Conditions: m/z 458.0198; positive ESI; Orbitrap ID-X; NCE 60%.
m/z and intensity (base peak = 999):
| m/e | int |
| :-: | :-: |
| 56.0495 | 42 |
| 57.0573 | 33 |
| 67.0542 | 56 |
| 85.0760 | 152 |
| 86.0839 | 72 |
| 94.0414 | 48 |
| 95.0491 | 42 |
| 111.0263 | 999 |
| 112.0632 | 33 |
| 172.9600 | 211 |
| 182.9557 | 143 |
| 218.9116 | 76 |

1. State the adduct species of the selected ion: [M+H]+
2. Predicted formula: C17H20BrN3O3S2
3. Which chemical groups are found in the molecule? sulfonamide; urea; benzene ring; piperazine; thiophene; aryl bromide
4. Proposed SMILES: CC(NC(=O)N1CCN(S(=O)(=O)c2cccc(Br)c2)CC1)c1cccs1
